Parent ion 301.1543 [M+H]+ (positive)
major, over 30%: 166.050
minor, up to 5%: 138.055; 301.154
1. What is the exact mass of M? 300.1474
2. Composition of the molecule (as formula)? C17H20N2O3
3. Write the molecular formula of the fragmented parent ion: C17H21N2O3+
4. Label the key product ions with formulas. 166.050 C8H8NO3+
5. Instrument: Orbitrap ID-X
6. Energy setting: NCE 15%
